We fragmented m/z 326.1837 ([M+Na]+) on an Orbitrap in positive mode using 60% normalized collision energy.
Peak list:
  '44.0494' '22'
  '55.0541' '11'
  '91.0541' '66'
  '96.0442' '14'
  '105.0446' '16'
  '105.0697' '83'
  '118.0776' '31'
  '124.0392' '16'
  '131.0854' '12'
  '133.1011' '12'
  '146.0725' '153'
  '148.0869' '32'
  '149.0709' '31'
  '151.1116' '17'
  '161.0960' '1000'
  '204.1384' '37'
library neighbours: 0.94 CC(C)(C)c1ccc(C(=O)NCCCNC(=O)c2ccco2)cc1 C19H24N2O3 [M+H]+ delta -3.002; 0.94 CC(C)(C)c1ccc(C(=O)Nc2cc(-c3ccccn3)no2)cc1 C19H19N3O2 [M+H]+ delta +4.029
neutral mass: 303.1947
candidate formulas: C17H25N3O2 (-0.7 ppm), C12H26ClN7 (+2.2 ppm), C10H25N9S (-2.9 ppm), C12H25F4N3O (+3.6 ppm), C10H22FN9O (+4.4 ppm); 6 CHNOPSFCl formulas within 5 ppm
formula: C17H25N3O2
fragments: 148.0869 C8H10N3+; 105.0697 C8H9+; 91.0541 C7H7+
